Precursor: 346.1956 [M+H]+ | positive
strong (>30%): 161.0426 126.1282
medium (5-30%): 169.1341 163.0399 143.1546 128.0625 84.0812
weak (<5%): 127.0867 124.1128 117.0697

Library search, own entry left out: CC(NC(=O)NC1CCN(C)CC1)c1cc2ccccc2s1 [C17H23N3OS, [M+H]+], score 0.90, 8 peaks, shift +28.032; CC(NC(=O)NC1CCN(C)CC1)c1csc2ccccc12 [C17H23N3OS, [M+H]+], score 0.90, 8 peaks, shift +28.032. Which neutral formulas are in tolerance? C15H30ClF2NO3 (+0.3 ppm), C19H27N3OS (+2.4 ppm), C11H23N9O4 (+3.0 ppm), C15H27N3O6 (-4.8 ppm); 36 CHNOPSFCl formulas within 10 ppm. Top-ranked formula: C19H27N3OS. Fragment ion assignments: 169.1341 C9H17N2O+, 161.0426 C10H9S+, 143.1546 C8H19N2+, 126.1282 C8H16N+, 84.0812 C5H10N+. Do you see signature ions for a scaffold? 84.0812 = tetrahydropyridinium (piperidine type). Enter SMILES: CC(NC(=O)NC1CCN(C(C)C)CC1)c1cc2ccccc2s1. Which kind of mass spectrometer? Bruker timsTOF Pro 2. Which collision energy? 40 eV. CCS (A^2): 184.4.
